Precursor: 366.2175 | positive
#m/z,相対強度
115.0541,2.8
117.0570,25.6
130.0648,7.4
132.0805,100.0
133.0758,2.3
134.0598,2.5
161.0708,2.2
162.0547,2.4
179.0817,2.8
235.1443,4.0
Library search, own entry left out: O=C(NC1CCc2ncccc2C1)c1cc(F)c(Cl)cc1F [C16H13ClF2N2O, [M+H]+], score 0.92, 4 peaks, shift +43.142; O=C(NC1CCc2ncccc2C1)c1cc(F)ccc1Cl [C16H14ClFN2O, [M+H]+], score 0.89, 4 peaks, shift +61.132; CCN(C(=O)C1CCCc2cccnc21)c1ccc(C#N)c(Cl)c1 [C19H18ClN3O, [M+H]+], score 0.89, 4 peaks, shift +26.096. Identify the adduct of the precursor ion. [M+H]+. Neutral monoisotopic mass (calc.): 365.2103. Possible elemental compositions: C22H27N3O2 (-0.3 ppm), C13H29FN7O2P (-0.6 ppm), C19H28FN3O3 (-3.4 ppm); 16 CHNOPSFCl formulas within 5 ppm. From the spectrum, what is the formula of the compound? C22H27N3O2. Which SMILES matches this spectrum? CC(C)CN(C(=O)c1cc(C2CC2)[nH]c(=O)c1)C1CCCc2cccnc21. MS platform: Orbitrap ID-X. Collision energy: NCE 60.
